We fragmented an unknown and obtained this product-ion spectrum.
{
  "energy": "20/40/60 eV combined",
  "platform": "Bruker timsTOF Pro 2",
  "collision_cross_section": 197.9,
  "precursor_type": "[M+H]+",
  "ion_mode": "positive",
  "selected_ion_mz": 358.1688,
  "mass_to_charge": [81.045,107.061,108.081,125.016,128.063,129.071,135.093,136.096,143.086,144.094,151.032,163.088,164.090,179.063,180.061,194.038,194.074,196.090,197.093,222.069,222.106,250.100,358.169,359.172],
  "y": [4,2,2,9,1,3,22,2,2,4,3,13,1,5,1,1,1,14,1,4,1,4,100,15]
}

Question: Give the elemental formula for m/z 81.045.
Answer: C4H5N2+
Question: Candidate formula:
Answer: C20H24ClN3O
Question: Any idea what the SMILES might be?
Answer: CC1c2cn[nH]c2CCC1C(=O)N1CCC(c2ccc(Cl)cc2)CC1
Question: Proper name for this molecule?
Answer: 5-[4-(4-chlorophenyl)piperidine-1-carbonyl]-4-methyl-4,5,6,7-tetrahydro-1H-indazole
